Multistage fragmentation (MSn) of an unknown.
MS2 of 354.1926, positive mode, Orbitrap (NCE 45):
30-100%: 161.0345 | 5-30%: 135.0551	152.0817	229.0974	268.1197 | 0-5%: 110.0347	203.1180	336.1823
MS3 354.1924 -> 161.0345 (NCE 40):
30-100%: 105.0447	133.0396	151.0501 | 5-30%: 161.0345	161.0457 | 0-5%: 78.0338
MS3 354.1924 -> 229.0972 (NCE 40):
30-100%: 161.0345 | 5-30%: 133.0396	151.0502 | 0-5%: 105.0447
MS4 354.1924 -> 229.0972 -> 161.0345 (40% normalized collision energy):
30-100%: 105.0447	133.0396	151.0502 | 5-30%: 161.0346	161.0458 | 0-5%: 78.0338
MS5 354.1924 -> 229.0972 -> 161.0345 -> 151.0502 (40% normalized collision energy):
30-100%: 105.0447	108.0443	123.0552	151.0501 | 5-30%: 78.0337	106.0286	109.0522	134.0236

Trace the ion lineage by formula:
C19H24N5O2+ -(C11H19N3)-> C8H5N2O2+
C19H24N5O2+ -(C6H11N3)-> C13H13N2O2+ -(C5H8)-> C8H5N2O2+
Adduct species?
[M+H]+
Top-ranked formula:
C19H23N5O2
Resolved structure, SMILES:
CC(C)c1cc(NC(=O)c2ccc3c(c2)[nH]c(=O)n3C2CCCC2)n[nH]1
